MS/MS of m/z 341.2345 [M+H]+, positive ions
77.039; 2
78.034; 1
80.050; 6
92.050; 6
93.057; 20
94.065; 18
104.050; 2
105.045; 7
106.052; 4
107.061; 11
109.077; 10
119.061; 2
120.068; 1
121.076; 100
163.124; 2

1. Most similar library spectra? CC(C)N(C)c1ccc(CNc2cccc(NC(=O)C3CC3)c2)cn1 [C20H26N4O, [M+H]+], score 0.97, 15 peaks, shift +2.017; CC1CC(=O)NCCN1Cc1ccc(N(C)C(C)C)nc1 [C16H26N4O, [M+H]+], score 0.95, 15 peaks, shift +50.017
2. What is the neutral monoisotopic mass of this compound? 340.2263
3. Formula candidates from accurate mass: C20H28N4O (+2.7 ppm), C10H26F2N10O (+3.9 ppm), C12H32N6O3S (+4.6 ppm); 20 CHNOPSFCl formulas within 10 ppm
4. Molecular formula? C20H28N4O
5. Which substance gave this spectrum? 2-methyl-N-{3-[({6-[methyl(propan-2-yl)amino]pyridin-3-yl}methyl)amino]phenyl}propanamide
6. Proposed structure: CC(C)C(=O)Nc1cccc(NCc2ccc(N(C)C(C)C)nc2)c1
7. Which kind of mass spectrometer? Bruker timsTOF Pro 2
8. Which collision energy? 60 eV
9. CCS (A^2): 183.1
